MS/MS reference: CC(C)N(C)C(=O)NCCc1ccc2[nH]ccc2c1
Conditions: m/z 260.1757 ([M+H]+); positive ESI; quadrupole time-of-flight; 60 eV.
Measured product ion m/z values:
m/z: 91.0543, 115.0547, 117.0576, 117.0701, 118.0673, 127.0548, 143.0733, 144.0805
Intensity: 66, 100, 73, 69, 23, 40, 81, 63
